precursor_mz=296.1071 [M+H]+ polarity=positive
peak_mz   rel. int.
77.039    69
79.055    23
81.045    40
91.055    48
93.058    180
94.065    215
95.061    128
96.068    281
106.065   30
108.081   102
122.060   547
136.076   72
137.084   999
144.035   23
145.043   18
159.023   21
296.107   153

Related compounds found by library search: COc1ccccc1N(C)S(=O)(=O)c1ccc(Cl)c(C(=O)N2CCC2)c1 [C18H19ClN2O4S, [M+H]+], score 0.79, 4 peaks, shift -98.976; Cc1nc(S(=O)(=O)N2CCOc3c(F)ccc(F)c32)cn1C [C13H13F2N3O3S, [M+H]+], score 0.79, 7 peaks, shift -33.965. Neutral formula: C13H17N3O3S. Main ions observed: 137.084 C8H11NO+, 122.060 C7H8NO+, 96.068 C5H8N2+. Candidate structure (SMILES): COc1ccc(C)cc1NS(=O)(=O)c1cn(C)nc1C. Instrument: Bruker timsTOF Pro 2. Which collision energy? stepped 20/40/60 eV. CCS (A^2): 166.4.
